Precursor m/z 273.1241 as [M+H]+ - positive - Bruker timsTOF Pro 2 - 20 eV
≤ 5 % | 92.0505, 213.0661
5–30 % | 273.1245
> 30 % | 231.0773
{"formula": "C15H16N2O3", "precursor_ion": "C15H17N2O3+", "groups": "ester, pyridine", "smiles": "CC(C)OC(=O)c1ccn(Cc2ccccn2)c(=O)c1"}
